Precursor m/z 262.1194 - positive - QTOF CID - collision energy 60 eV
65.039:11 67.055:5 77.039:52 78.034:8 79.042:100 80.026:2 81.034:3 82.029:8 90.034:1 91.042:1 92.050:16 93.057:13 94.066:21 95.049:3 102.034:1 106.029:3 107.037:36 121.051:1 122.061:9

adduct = [M+H]+
neutral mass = 261.1113
candidate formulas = C8H18F3N3OS (-0.6 ppm), C13H15N3O3 (+3.0 ppm), C11H17F2N3S (+3.8 ppm), C7H17F2N3O5 (-5.8 ppm); 16 CHNOPSFCl formulas within 10 ppm
formula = C13H15N3O3
rdbe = 8
smiles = c1(C)cc(C(=O)N(C)Cc2cccc(OC)n2)on1
